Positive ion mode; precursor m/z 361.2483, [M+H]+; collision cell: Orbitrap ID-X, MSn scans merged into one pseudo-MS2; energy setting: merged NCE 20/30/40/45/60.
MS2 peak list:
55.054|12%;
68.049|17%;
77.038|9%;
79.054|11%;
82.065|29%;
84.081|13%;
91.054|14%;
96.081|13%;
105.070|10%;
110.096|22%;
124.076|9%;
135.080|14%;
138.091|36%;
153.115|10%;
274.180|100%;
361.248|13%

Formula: C21H32N2O3
Smiles: Cc1cc(C)cc(OCC(=O)N2CCCCC2CCN2CCOCC2)c1
